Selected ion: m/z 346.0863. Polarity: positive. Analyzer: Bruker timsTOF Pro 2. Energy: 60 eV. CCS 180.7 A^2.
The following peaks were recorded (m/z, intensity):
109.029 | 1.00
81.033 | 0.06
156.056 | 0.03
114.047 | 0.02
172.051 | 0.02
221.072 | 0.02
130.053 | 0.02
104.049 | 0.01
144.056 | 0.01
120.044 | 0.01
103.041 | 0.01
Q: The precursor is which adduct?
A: [M+H]+
Q: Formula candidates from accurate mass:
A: C16H15N3O4S (+2.0 ppm), C18H16ClNO4 (+6.5 ppm), C13H19N3O4S2 (-7.8 ppm), C16H12FN3O5 (+8.5 ppm), C11H19ClF2N3O3P (-8.8 ppm); 90 CHNOPSFCl formulas within 10 ppm
Q: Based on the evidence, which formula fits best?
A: C16H15N3O4S
Q: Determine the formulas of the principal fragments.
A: 109.029 C6H5O2+, 81.033 C5H5O+
Q: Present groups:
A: amide, sulfone, benzene ring, furan, pyrazole
Q: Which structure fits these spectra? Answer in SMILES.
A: Cc1ccoc1C(=O)Nc1cnn(-c2ccccc2S(C)(=O)=O)c1
Q: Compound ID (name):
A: N-[1-(2-methanesulfonylphenyl)-1H-pyrazol-4-yl]-3-methylfuran-2-carboxamide
